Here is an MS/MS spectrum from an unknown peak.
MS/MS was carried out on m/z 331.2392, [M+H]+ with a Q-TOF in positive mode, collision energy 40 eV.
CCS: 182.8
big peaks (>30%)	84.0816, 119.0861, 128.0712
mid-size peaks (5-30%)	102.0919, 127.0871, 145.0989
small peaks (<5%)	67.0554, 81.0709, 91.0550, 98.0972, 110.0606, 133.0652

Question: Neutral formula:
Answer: C20H30N2O2
Question: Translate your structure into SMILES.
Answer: Cc1ccc(C2(CNC(=O)N3CCC(O)CC3)CCCC2)c(C)c1
